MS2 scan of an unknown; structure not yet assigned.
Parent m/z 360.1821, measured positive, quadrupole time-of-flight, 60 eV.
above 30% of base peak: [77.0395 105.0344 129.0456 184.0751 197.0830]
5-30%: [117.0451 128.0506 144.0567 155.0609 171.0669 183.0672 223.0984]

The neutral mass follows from [M+H]+ as 360.1821 - 1.0073 = 359.1748 Da.
Neutral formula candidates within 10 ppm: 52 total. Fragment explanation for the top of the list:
C21H21N5O +0.6 ppm, 100%
C18H22FN5O2 -2.6 ppm, 100%
C20H25NO5 +4.3 ppm, 86%
Tied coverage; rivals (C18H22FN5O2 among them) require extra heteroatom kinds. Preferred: C21H21N5O, +0.6 ppm, RDBE 14.
Key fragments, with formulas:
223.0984 C13H11N4+, loss of C8H11NO
197.0830 C11H9N4+, loss of C10H13NO
183.0672 C10H7N4+, loss of C11H15NO
105.0344 C7H5O+, loss of C14H17N5; benzoyl
77.0395 C6H5+, loss of C15H17N5O; phenyl
Matched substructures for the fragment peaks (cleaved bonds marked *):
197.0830 *CC(*)c1nc2c3ccccc3ncn2n1
183.0672 *C(*)c1nc2c3ccccc3ncn2n1
105.0344 *C(=O)c1ccccc1
77.0395 *c1ccccc1
So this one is N-(3-methyl-1-{[1,2,4]triazolo[1,5-c]quinazolin-2-yl}butyl)benzamide, C21H21N5O, with SMILES CC(C)CC(NC(=O)c1ccccc1)c1nc2c3ccccc3ncn2n1.
